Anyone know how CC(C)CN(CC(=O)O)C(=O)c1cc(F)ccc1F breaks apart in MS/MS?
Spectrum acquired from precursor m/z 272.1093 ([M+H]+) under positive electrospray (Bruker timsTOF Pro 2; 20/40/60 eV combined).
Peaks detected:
* 86.0969 7 C5H12N+
* 113.0206 42 C6H3F2+
* 141.0160 100 C7H3F2O+
* 226.1046 6 C12H14F2NO+
CCS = 155.0
